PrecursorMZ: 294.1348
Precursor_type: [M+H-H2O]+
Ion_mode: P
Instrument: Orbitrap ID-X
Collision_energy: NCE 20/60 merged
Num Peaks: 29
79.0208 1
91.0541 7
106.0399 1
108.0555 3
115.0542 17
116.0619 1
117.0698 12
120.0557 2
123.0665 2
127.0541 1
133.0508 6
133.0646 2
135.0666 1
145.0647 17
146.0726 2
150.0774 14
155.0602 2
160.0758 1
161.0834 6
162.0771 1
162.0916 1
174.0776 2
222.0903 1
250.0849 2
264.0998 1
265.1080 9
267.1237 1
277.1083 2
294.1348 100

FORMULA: C16H17N5O2
SMILES: Cn1cnc2c(NCC(O)c3ccc4c(c3)CCO4)ncnc21
